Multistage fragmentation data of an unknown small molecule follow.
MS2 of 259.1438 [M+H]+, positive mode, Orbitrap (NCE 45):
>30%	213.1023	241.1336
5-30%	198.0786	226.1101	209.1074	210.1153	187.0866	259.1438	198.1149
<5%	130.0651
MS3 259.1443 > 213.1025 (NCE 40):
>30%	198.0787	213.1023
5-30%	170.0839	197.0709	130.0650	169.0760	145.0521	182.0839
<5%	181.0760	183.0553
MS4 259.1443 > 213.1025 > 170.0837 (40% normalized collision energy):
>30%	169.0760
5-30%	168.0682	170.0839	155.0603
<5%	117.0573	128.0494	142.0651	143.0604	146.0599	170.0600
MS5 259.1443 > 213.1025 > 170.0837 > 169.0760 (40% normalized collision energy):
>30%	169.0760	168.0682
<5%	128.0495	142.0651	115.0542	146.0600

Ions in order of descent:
C15H19N2O2+ -(C2H6O)-> C13H13N2O+ -(C2H3O)-> C11H10N2+ -(H)-> C11H9N2+
Formula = C15H18N2O2
Smiles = n1ccc2c(OC)cccc2c1N1CCCC(O)C1
Name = (3S)-1-(5-methoxyisoquinolin-1-yl)piperidin-3-ol
